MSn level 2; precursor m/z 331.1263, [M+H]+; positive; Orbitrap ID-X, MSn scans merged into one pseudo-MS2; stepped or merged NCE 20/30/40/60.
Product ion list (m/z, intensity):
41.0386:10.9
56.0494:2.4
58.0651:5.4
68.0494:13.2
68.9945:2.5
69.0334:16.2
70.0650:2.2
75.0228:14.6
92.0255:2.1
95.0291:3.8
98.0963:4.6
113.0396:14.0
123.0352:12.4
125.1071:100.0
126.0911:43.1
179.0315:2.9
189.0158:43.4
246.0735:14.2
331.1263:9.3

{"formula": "C15H17F3N2O3", "smiles": "CC(CN1CCCC1=O)NC(=O)c1ccc(OC(F)(F)F)cc1"}
